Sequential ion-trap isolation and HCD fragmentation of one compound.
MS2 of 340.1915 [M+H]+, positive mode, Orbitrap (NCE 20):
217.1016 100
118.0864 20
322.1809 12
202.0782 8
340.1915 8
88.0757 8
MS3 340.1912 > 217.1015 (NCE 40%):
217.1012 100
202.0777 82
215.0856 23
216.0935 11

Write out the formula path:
C21H26NO3+ -(C4H13NO3)-> C17H13+
Question: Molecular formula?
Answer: C21H25NO3
Question: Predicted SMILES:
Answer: OCCN(CC#CCC(O)(c1ccccc1)c1ccccc1)CCO
